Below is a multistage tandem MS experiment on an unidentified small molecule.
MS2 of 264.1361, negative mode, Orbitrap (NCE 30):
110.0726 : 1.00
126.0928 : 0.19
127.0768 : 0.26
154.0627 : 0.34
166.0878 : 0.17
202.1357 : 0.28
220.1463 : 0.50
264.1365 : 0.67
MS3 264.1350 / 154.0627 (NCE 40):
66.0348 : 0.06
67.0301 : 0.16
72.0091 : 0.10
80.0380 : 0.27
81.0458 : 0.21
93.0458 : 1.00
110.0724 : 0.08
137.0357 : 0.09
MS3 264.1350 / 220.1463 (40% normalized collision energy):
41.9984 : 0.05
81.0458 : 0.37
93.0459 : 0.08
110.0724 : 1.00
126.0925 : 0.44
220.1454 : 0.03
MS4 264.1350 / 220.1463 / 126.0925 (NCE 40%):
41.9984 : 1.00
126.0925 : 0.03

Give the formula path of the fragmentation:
C13H18N3O3-, minus C7H10O gives C6H8N3O2-
C13H18N3O3-, minus CO2 gives C12H18N3O-, minus C5H6N2 gives C7H12NO-
{"adduct": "[M-H]-", "formula": "C13H19N3O3", "smiles": "CC1(C)CC(C(=O)NC(Cc2cnc[nH]2)C(=O)O)C1"}
